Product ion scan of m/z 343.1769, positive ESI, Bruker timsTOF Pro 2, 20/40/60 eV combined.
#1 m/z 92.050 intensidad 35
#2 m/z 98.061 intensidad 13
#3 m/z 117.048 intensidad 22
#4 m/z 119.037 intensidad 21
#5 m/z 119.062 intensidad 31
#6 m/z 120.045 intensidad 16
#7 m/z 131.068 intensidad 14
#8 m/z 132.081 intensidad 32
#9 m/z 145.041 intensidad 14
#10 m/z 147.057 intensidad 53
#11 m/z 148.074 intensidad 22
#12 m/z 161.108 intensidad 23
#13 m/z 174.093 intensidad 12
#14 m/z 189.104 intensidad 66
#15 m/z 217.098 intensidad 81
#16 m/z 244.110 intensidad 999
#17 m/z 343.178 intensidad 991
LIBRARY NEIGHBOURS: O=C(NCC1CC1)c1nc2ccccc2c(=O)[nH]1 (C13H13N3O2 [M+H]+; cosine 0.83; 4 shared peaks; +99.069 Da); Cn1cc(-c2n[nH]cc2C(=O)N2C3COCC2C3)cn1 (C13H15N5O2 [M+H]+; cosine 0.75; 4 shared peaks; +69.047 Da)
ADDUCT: [M+H]+
FORMULA: C18H22N4O3
FRAGMENTS: 244.110 C13H14N3O2+, 189.104 C11H13N2O+, 147.057 C8H7N2O+, 132.081 C9H10N+, 119.062 C7H7N2+, 92.050 C6H6N+
NAME: 1-{imidazo[1,5-a]pyridine-6-carbonyl}-3-(pyrrolidine-1-carbonyl)piperidin-3-ol
SMILES: O=C(c1ccc2cncn2c1)N1CCCC(O)(C(=O)N2CCCC2)C1
